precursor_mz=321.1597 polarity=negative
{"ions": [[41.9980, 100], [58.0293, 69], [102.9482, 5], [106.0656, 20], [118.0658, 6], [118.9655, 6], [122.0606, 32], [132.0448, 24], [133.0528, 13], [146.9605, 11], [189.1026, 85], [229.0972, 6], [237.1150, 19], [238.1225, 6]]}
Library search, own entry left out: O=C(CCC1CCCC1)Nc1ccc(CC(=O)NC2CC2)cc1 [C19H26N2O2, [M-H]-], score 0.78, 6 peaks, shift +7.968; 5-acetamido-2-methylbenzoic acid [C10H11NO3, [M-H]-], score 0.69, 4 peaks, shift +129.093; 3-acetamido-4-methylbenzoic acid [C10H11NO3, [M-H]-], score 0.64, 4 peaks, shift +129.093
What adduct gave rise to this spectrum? [M-H]-
Formulas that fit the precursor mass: C15H23ClN6 (-0.9 ppm), C10H20F2N8O2 (-2.3 ppm), C20H22N2O2 (-3.6 ppm), C12H24ClFN6O (-4.5 ppm), C16H18N8 (+4.8 ppm); 15 CHNOPSFCl formulas within 5 ppm
Which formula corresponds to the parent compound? C20H22N2O2
Diagnostic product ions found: 41.9980 = cyanate
Degrees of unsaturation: 11
What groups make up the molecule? amide; benzene ring
Suggested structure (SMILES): O=C(CCc1ccccc1)Nc1ccc(CC(=O)NC2CC2)cc1
MS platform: Orbitrap ID-X
CE: 60% (normalized)
